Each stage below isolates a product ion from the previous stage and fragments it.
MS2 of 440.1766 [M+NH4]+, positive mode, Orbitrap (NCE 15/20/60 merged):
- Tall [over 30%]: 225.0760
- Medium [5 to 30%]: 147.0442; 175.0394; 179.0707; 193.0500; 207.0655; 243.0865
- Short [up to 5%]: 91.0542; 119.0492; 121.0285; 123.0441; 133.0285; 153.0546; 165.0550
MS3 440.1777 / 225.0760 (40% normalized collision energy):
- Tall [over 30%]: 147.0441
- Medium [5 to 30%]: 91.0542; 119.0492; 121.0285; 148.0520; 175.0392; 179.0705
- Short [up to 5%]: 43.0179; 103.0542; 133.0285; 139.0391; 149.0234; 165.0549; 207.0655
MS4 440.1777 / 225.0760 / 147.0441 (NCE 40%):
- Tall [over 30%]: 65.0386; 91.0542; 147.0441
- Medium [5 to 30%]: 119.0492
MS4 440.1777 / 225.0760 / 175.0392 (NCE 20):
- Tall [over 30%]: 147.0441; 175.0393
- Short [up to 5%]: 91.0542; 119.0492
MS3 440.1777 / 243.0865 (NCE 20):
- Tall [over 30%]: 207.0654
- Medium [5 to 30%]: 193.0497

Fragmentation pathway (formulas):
C17H30NO12+, minus C6H17NO7 gives C11H13O5+, minus C2H6O3 gives C9H7O2+
C17H30NO12+, minus C6H17NO7 gives C11H13O5+, minus CH6O2 gives C10H7O3+
C17H30NO12+, minus C6H15NO6 gives C11H15O6+
FORMULA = C17H26O12
CLASS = Terpene glycosides
SMILES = COC(=O)C1=COC(OC2OC(CO)C(O)C(O)C2O)C2C1(O)CC(O)C2(C)O
NAME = Lamiide
REPORTED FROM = Phyla dulcis, Phlomis linearis, Phlomis aurea and 17 more
